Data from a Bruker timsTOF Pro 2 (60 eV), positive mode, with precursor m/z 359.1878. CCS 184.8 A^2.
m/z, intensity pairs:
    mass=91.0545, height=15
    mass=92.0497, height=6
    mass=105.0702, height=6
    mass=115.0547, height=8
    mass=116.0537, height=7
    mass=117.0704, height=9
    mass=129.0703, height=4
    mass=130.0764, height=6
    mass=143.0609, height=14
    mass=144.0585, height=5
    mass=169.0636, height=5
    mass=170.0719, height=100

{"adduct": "[M+H]+", "neutral_mass": "358.1794", "formula": "C22H22N4O", "diagnostic_ions": "91.0545 = benzyl/tropylium", "name": "N-[3-(3-benzyl-3-methylazetidine-1-carbonyl)phenyl]pyrimidin-2-amine", "smiles": "CC1(Cc2ccccc2)CN(C(=O)c2cccc(Nc3ncccn3)c2)C1"}
